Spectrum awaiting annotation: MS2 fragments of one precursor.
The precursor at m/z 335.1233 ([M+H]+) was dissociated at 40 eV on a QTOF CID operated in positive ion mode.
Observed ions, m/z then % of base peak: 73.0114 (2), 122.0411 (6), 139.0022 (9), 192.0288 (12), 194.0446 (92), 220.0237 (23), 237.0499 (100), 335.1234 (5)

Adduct [M+H]+ -> M = 335.1233 - 1.0073 = 334.1160 Da
Mass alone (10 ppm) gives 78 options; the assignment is C17H19FN2O2S, error +2.7 ppm, RDBE 9.
Explaining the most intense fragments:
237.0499 C11H10FN2OS+, loss of C6H10O
220.0237 C11H7FNOS+, loss of C6H13NO
194.0446 C10H9FNS+, loss of C7H11NO2
192.0288 C10H7FNS+, loss of C7H13NO2
Parts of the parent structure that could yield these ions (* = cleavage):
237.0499 *NC(=O)c1sc(-c2ccc(F)cc2)nc1C
220.0237 *C(=O)c1sc(-c2ccc(F)cc2)nc1C
194.0446 *c1sc(-c2ccc(F)cc2)nc1C
192.0288 *c1sc(-c2ccc(F)cc2)nc1C
The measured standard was 2-(4-fluorophenyl)-N-[1-(hydroxymethyl)cyclopentyl]-4-methyl-1,3-thiazole-5-carboxamide (C17H19FN2O2S), SMILES Cc1nc(-c2ccc(F)cc2)sc1C(=O)NC1(CO)CCCC1.
